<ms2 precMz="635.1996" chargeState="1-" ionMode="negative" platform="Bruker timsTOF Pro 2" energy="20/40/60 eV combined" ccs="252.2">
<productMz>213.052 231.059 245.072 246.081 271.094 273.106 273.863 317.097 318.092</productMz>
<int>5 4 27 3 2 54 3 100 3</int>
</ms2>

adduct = [2M-H]-
formula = C16H18N2O3S
